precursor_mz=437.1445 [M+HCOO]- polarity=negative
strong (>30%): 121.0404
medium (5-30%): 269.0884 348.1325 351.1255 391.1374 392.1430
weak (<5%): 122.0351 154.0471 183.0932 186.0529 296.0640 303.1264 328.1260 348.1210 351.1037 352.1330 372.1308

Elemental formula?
C19H19F3N4O2
Fragment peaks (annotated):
391.1374 C19H18F3N4O2-; 351.1255 C19H16FN4O2-; 348.1325 C18H17F3N3O-; 186.0529 C9H7F3N-; 121.0404 C6H5N2O-
Which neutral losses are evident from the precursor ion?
CH2O2 (formic acid from the adduct) to 391.1374
Which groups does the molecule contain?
amide; tertiary amine; benzene ring; pyridine; pyrrolidine; trifluoromethyl
Which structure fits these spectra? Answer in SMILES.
O=C(N)c1ccc(C(=O)NC2CCN(Cc3ccc(C(F)(F)F)cc3)C2)nc1
Instrument:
Bruker timsTOF Pro 2
Which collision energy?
40 eV
Collision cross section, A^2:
218.3
